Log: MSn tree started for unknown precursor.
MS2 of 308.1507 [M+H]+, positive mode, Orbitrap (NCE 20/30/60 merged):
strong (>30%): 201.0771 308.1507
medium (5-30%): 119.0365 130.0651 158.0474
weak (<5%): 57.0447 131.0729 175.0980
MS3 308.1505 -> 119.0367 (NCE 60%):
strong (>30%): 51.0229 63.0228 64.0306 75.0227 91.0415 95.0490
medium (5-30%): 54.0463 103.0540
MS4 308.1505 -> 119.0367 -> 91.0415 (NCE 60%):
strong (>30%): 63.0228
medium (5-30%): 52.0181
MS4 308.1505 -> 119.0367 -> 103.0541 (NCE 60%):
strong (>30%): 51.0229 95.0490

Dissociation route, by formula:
C17H18N5O+ -(C10H13N4)-> C7H5NO+ -(CO)-> C6H5N+
Question: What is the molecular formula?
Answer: C17H17N5O
Question: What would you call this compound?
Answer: DDX3-IN-1
Question: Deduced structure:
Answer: Cc1cn(-c2ccc(NC(=O)Nc3ccccc3C)cc2)nn1
